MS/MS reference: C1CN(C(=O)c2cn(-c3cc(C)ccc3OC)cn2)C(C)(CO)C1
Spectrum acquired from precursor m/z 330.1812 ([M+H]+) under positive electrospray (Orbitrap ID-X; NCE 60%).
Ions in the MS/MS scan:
{"msms": [[70.065, 6], [98.096, 16], [117.057, 4], [143.060, 9], [144.068, 16], [172.063, 26], [200.058, 11], [215.082, 4], [218.069, 100], [233.092, 95]]}
